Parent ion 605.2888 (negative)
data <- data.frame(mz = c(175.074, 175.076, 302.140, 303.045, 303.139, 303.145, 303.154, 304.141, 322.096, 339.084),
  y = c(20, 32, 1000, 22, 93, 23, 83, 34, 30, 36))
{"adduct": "[2M-H]-", "neutral_mass": "303.1471", "formula": "C17H21NO4", "groups": "carboxylic acid, amide, benzene ring, morpholine", "smiles": "O=C(O)CC1CN(C(=O)c2ccc(C3CCC3)cc2)CCO1", "instrument": "Bruker timsTOF Pro 2", "collision_energy": "20 eV", "ccs": "239.5"}
